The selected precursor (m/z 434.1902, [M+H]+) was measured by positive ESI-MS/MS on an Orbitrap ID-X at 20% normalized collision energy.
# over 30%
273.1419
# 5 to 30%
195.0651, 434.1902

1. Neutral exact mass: 433.1824
2. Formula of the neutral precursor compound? C25H27N3O2S
3. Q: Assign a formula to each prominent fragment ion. 273.1419 C16H21N2S+
4. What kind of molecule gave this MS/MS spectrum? Piperazines
5. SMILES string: O=c1ccc2ccc(OCCCCN3CCN(c4cccc5sccc45)CC3)cc2[nH]1
6. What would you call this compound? Brexpiprazole
